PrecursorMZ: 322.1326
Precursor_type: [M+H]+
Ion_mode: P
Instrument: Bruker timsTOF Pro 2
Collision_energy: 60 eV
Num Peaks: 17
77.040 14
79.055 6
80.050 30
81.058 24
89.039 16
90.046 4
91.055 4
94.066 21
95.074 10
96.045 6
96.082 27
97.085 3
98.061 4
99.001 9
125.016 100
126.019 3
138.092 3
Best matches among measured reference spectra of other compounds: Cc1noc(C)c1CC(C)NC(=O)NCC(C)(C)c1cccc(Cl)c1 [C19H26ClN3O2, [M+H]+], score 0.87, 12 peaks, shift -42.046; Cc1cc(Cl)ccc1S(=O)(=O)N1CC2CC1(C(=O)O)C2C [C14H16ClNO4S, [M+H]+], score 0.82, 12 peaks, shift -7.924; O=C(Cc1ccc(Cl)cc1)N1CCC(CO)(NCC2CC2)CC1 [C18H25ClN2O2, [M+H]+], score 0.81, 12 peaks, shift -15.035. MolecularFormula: C16H20ClN3O2. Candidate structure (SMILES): CCC(NC(=O)NCc1cccc(Cl)c1)c1c(C)noc1C.
